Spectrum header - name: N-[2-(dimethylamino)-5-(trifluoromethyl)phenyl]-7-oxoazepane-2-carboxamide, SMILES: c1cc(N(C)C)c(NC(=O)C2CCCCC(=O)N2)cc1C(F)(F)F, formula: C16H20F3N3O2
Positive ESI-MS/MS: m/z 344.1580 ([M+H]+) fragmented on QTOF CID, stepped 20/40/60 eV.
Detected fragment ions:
(67.0546 10) (C5H7+),(69.0702 10) (C5H9+),(70.0655 2) (C4H8N+),(84.0809 20) (C5H10N+)
(94.0655 5) (C6H8N+),(95.0493 6) (C6H7O+),(96.0809 3) (C6H10N+),(98.0967 20) (C6H12N+)
(112.0759 39) (C6H10NO+),(175.0481 5),(190.0716 28) (C8H9F3N2+),(201.0636 5) (C9H8F3N2+)
(205.0951 45) (C9H12F3N2+),(231.0752 3) (C10H10F3N2O+),(279.0940 10) (C14H13F2N2O2+),(324.1519 29) (C16H20F2N3O2+)
(326.1479 16) (C16H19F3N3O+),(344.1587 100) (C16H21F3N3O2+)
CCS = 179.6
